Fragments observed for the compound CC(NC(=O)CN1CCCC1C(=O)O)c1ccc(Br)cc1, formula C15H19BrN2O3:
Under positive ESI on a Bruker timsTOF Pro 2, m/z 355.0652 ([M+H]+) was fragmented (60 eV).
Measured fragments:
(70.0653 269) C4H8N+ / (78.0465 193) C6H6+ / (82.0654 115) C5H8N+ / (100.0758 365) C5H10NO+ / (103.0543 170) C8H7+ / (104.0622 999) C8H8+ / (128.0707 98) C6H10NO2+
Collision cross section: 180.2
